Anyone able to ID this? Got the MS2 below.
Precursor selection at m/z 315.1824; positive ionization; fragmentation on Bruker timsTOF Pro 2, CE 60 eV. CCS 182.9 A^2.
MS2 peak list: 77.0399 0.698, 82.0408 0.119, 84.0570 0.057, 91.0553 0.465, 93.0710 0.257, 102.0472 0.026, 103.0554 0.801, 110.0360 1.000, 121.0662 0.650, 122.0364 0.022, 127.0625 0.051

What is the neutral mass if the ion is [M+H]+? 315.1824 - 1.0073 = 314.1751 Da.
Mass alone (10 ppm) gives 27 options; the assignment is C17H22N4O2, error +2.7 ppm, RDBE 9.
Proposed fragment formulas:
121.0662 C8H9O+, loss of C9H14N4O
110.0360 C4H4N3O+, loss of C13H19NO
103.0554 C8H7+, loss of C9H16N4O2
93.0710 C7H9+, loss of C10H14N4O2
91.0553 C7H7+, loss of C10H16N4O2; benzyl/tropylium
82.0408 C3H4N3+, loss of C14H19NO2
77.0399 C6H5+, loss of C11H18N4O2; phenyl
Possible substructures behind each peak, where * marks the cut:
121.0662 *C(C)c1cccc(O)c1
110.0360 *C(=O)Nc1cnn(*)c1
103.0554 *c1cccc(C(*)C)c1
82.0408 *Nc1cnn(*)c1
Formula C17H22N4O2 - structure CC(NC(=O)Nc1cnn(C(C)C2CC2)c1)c1cccc(O)c1.
